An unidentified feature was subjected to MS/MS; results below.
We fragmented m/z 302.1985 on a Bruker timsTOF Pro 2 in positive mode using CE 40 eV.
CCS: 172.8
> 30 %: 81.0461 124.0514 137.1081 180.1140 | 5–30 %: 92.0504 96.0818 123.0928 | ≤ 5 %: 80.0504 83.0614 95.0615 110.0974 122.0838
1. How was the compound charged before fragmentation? [M+H]+
2. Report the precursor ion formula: C16H24N5O+
3. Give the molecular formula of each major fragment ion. 180.1140 C9H14N3O+, 137.1081 C8H13N2+, 124.0514 C5H6N3O+, 92.0504 C6H6N+, 81.0461 C4H5N2+
4. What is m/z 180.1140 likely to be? C9H14N3O+
5. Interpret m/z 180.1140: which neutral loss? C7H10N2
6. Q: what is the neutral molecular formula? C16H23N5O
7. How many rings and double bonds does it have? 8
8. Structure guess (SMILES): C(c1ccncc1)N(C)C(=O)NCc1nccn1CC(C)C
